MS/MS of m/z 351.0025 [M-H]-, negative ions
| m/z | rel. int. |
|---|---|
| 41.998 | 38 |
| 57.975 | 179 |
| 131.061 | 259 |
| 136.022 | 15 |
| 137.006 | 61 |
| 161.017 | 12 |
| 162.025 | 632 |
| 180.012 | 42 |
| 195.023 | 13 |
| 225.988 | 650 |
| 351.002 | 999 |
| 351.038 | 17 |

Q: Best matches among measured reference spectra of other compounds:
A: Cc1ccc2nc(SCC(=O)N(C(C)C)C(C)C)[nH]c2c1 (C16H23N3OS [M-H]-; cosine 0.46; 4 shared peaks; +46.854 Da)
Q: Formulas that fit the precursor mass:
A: C8H16Cl2FN4O2PS (+1.4 ppm), C15H13ClN2O2S2 (-2.6 ppm), C9H18Cl2N2O4S2 (+3.6 ppm); 76 CHNOPSFCl formulas within 5 ppm
Q: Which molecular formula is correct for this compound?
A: C15H13ClN2O2S2
Q: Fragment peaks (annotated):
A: 225.988 C8H6N2O2S2-; 180.012 C8H6NO2S-; 162.025 C8H6N2S-; 137.006 C7H5OS-; 131.061 C8H7N2-; 57.975 CNS-
Q: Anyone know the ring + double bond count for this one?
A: 10
Q: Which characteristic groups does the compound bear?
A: aniline nitrogen, sulfonamide, thioether, benzene ring, aryl chloride
Q: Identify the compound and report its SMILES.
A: c1(C)ccc2c(c1)NC(SCc1ccccc1Cl)=NS2(=O)=O
Q: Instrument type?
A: Orbitrap ID-X
Q: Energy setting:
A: merged NCE 20/45/60
